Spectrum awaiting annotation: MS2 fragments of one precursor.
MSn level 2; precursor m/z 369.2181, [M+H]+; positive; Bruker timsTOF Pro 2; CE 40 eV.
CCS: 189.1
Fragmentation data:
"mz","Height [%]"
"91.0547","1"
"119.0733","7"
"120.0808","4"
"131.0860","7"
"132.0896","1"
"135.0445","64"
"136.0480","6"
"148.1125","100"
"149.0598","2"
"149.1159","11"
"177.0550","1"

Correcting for [M+H]+, the parent compound comes out at 369.2181 - 1.0073 = 368.2108 Da.
Against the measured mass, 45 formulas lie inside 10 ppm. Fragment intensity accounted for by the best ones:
C19H29FN2O4 -0.8 ppm, 95%
C22H28N2O3 +2.3 ppm, 92%
C16H29N6O2P +5.1 ppm, 91%
C19H32N2O3S -6.9 ppm, 92%
Rather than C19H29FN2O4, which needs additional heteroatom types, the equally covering C22H28N2O3 is selected (+2.3 ppm, RDBE 10).
Product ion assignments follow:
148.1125 C10H14N+, loss of C12H15NO3
135.0445 C8H7O2+, loss of C14H22N2O; methylenedioxybenzyl or methoxybenzoyl
131.0860 C10H11+, loss of C12H18N2O3
120.0808 C8H10N+, loss of C14H19NO3
119.0733 C8H9N+, loss of C14H20NO3
Substructures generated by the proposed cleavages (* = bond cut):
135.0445 *Cc1ccc2c(c1)OCO2
131.0860 *CC(*)c1ccc(CC)cc1
Thus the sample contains 3-(1,3-dioxaindan-5-yl)-N-[2-(dimethylamino)-2-(4-ethylphenyl)ethyl]propanamide (C22H28N2O3), drawn as CCc1ccc(C(CNC(=O)CCc2ccc3c(c2)OCO3)N(C)C)cc1.
